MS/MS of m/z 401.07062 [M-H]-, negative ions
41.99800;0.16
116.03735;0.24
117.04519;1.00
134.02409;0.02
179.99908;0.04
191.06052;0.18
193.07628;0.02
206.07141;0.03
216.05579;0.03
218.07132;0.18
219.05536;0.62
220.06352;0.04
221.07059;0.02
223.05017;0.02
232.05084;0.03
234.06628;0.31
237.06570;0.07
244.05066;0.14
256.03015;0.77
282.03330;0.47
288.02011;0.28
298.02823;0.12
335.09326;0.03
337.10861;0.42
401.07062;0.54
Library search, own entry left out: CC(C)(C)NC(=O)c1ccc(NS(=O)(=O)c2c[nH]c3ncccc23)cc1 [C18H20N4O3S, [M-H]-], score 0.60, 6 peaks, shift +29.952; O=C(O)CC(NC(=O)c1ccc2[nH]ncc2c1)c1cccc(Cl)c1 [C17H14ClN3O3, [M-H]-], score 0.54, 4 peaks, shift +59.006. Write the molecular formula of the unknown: C21H14N4O3S. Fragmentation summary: 298.02823 C14H8N3O3S-; 282.03330 C14H8N3O2S-; 256.03015 C13H8N2O2S-; 117.04519 C7H5N2-; 116.03735 C7H4N2-. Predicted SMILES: N#Cc1ccc(NS(=O)(=O)c2cccc(-c3nc(-c4ccccc4)no3)c2)cc1. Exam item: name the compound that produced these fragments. N-(4-CYANOPHENYL)-3-(3-PHENYL-1,2,4-OXADIAZOL-5-YL)BENZENE-1-SULFONAMIDE. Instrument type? Orbitrap ID-X. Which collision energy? NCE 45.
